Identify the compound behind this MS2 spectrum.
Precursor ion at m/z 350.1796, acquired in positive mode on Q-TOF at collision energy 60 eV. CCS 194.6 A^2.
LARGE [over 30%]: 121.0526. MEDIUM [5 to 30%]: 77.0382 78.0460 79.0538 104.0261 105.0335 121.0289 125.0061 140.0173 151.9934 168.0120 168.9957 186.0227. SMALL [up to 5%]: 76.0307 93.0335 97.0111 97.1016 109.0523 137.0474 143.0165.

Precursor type [M+H]+; M(neutral) = 350.1796 - 1.0073 = 349.1723 Da.
Candidates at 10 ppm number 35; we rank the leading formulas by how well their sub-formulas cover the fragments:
C19H27NO3S +3.3 ppm, 91%
C12H24FN7O2S +7.7 ppm, 89%
C13H28N5O2PS +6.3 ppm, 82%
Fragment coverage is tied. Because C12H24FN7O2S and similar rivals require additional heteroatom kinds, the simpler C19H27NO3S is chosen (+3.3 ppm; RDBE 7).
Fragment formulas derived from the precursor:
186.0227 C7H8NO3S+, loss of C12H20
168.9957 C7H5O3S+, loss of C12H23N
125.0061 C6H5OS+, loss of C13H23NO2
121.0526 C7H7NO+, loss of C12H21O2S
105.0335 C7H5O+, loss of C12H23NO2S; benzoyl
104.0261 C7H4O+, loss of C12H24NO2S
78.0460 C6H6+, loss of C13H22NO3S
Explained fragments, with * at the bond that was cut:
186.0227 *NC(=O)c1ccc(S(*)(=O)=O)cc1
168.9957 *C(=O)c1ccc(S(*)(=O)=O)cc1
121.0526 *NC(=O)c1ccc(*)cc1
105.0335 *C(=O)c1ccc(*)cc1
Conclusion: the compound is CC1(NC(=O)c2ccc(S(=O)(=O)C3CCCC3)cc2)CCCCC1, formula C19H27NO3S.
